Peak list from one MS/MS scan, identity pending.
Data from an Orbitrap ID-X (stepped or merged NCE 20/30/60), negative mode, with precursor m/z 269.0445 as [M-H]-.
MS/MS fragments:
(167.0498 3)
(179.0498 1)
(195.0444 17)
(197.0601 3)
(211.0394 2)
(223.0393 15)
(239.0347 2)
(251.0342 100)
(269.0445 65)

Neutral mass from [M-H]-: 269.0445 + 1.0073 = 270.0518 Da.
Within 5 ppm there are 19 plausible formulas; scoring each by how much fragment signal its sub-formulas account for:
C13H12F2O2S -3.1 ppm, 86%
C7H11F5O5 -3.3 ppm, 95%
C15H10O5 -3.9 ppm, 100%
C7H12ClFN4O4 -4.9 ppm, 100%
Parsimony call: C15H10O5 (-3.9 ppm, RDBE 11) beats C7H12ClFN4O4, which covers the fragments equally but needs more heteroatom kinds.
Explained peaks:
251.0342 C15H7O4-, loss of water (H2O)
223.0393 C14H7O3-, loss of CH2O2
195.0444 C13H7O2-, loss of C2H2O3
Compound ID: Lucidin; molecular formula C15H10O5; SMILES O=C1c2ccccc2C(=O)c2c1cc(O)c(CO)c2O
Structural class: Anthracenes / Anthraquinones
Organisms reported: Rubia tinctorum, Rubia wallichiana, Morinda citrifolia, among others
